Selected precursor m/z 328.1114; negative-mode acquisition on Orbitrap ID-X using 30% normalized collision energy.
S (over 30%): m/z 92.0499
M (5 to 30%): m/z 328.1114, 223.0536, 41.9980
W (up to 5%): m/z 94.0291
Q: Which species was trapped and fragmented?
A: [M-H]-
Q: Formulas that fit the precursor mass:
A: C16H21ClFNO3 (-2.2 ppm), C17H19N3O2S (-3.4 ppm), C13H15N9S (+4.8 ppm), C17H16F5N (-4.9 ppm); 27 CHNOPSFCl formulas within 5 ppm
Q: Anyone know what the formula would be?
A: C17H19N3O2S
Q: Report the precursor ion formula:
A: C17H18N3O2S-
Q: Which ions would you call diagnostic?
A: 41.9980 = cyanate
Q: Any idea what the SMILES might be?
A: O=C(NCCc1ccncc1)c1ccc(OC2CCSC2)nc1
Q: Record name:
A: N-(2-(pyridin-4-yl)ethyl)-6-((tetrahydrothiophen-3-yl)oxy)nicotinamide
